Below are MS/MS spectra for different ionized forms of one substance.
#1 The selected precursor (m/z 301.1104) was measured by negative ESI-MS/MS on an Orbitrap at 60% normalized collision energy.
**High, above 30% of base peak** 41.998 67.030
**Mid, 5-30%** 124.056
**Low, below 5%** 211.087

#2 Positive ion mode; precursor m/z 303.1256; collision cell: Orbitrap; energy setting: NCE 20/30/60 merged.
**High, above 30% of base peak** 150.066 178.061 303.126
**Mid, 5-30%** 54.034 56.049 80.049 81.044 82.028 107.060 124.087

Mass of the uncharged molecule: 302.1177 from 301.1104 as [M-H]-, 302.1183 from 303.1256 as [M+H]+.
{"formula": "C15H15FN4O2", "fragments": "from the [M+H]+ precursor, 178.061 C8H8N3O2+; 150.066 C7H8N3O+; 124.087 C6H10N3+; 107.060 C6H7N2+; 54.034 C3H4N+", "smiles": "C1(C)(Cn2cccn2)NC(=O)N(c2cc(C)ccc2F)C1=O"}
